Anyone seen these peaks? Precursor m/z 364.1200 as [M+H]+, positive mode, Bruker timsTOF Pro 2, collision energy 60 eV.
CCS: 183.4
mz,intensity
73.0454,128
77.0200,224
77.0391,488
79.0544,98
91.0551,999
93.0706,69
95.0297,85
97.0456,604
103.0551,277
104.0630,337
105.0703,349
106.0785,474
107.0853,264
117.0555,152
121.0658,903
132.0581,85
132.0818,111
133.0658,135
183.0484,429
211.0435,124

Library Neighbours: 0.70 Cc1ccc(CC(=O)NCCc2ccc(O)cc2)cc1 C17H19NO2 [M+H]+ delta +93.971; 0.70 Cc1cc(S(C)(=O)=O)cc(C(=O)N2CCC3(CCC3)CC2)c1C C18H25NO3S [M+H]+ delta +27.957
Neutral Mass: 363.1116
Formula: C16H20F3NO3S
Rdbe: 6
Smiles: Cc1cc(S(C)(=O)=O)cc(C(=O)NC(C)(C2CC2)C(F)(F)F)c1C
